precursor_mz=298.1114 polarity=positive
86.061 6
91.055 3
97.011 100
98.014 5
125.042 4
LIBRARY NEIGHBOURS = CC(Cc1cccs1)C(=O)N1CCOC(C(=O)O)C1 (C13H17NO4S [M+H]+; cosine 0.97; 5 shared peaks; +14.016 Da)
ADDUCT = [M+H]+
NEUTRAL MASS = 297.1035
FORMULA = C14H19NO4S
FRAGMENTS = 125.042 C7H9S+, 97.011 C5H5S+, 86.061 C4H8NO+
NAME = 2-{4-[2-methyl-3-(thiophen-2-yl)propanoyl]morpholin-2-yl}acetic acid
SMILES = CC(Cc1cccs1)C(=O)N1CCOC(CC(=O)O)C1
INSTRUMENT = Bruker timsTOF Pro 2
COLLISION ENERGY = 60 eV
CCS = 163.9
